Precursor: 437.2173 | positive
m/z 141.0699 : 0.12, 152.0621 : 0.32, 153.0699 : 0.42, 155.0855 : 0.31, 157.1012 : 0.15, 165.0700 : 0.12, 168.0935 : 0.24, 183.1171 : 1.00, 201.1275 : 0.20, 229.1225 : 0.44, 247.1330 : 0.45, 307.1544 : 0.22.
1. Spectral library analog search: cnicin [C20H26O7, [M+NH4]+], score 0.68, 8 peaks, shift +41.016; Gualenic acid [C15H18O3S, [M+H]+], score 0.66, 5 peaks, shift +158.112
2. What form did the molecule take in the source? [M+H]+
3. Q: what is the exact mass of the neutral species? 436.2097
4. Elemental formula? C23H32O8
5. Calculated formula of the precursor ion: C23H33O8+
6. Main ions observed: 307.1544 C17H23O5+; 247.1330 C15H19O3+; 229.1225 C15H17O2+
7. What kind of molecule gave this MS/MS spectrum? Terpene lactones
8. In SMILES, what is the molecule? C=C1C(=O)OC2CC(COC(=O)C(C)C)=C(C(C)CCCOC(C)=O)C(OC(C)=O)C12
9. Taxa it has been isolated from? Eriophyllum lanatum
10. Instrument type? Orbitrap ID-X, MSn scans merged into one pseudo-MS2
11. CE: NCE 20/30/40/60 merged
